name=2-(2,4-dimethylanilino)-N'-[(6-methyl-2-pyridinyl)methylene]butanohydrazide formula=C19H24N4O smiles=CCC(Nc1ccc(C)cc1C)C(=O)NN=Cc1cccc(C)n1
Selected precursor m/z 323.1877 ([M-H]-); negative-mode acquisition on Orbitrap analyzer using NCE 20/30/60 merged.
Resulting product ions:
m=41.9979 h=11 "CNO-"
m=65.0389 h=6
m=90.0340 h=3 "C6H4N-"
m=106.0653 h=24 "C7H8N-"
m=120.0808 h=3 "C8H10N-"
m=134.0711 h=97 "C7H8N3-"
m=160.1117 h=7 "C11H14N-"
m=205.1329 h=71 "C12H17N2O-"
m=323.1855 h=100 "C19H23N4O-"
